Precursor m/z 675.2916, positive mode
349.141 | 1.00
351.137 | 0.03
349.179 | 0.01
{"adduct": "[2M+Na]+", "formula": "C15H23ClN4O2", "instrument": "Bruker timsTOF Pro 2", "collision_energy": "40 eV", "ccs": "270.2"}
